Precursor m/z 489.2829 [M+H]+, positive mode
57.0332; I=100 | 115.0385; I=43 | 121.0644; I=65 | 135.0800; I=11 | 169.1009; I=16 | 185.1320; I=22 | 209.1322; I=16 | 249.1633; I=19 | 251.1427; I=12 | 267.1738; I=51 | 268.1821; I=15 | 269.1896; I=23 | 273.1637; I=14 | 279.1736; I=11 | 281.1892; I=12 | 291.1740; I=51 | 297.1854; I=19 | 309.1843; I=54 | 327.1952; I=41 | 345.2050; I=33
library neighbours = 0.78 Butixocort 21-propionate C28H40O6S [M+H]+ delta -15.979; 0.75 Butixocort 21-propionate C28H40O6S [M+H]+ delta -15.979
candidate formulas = C21H37FN6O6 (-0.5 ppm), C24H36N6O5 (+1.9 ppm), C22H47ClFN2O2PS (-2.5 ppm), C28H40O7 (-3.6 ppm); 75 CHNOPSFCl formulas within 5 ppm
formula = C28H40O7
fragments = 309.1843 C21H25O2+; 121.0644 C8H9O+; 57.0332 C3H5O+
rdbe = 9
class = Steroids and steroid derivatives / Pregnane steroids
name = Hydrocortisone buteprate
smiles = CCCC(=O)OC1(C(=O)COC(=O)CC)CCC2C3CCC4=CC(=O)CCC4(C)C3C(O)CC21C
instrument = Orbitrap ID-X
collision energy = NCE 30%
